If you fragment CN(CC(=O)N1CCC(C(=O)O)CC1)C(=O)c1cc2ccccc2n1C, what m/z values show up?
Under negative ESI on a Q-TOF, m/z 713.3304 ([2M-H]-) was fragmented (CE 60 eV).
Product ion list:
128.071 100 C6H10NO2-
130.066 7 C9H8N-
181.099 9 C9H13N2O2-
201.104 2 C12H13N2O-
227.082 3 C13H11N2O2-
312.171 5 C18H22N3O2-
356.161 62 C19H22N3O4-
Ion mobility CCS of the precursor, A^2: 259.6
